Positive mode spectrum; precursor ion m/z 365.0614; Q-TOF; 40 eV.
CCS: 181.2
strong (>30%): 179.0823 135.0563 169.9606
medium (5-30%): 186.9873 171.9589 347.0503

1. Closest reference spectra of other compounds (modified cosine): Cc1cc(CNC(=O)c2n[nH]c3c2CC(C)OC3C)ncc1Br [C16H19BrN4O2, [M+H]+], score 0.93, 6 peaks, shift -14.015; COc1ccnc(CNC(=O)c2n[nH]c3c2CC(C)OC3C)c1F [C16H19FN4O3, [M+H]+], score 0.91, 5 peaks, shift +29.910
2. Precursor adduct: [M+H]+
3. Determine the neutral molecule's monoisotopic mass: 364.0535
4. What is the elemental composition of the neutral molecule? C15H17BrN4O2
5. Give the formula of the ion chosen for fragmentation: C15H18BrN4O2+
6. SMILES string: CC1Cc2c(C(=O)NCc3ccc(Br)cn3)n[nH]c2C(C)O1
